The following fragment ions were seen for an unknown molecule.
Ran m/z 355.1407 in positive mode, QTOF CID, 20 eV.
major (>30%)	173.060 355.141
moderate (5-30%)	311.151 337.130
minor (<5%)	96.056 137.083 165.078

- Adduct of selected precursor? [M+H]+
- Elemental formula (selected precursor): C18H19N4O4+
- Which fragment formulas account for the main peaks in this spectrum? 337.130 C18H17N4O3+, 311.151 C17H19N4O2+, 173.060 C11H9O2+, 165.078 C7H9N4O+
- Can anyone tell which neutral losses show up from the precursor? H2O (water) to 337.130; CO2 (carbon dioxide) to 311.151
- Composition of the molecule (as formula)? C18H18N4O4
- Rings/DBs: 12
- Substructure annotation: carboxylic acid; amide; benzene ring; furan
- Annotation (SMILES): Cc1cc2occ(C(=O)N3Cc4nnc(C)n4CC3C(=O)O)c2cc1C
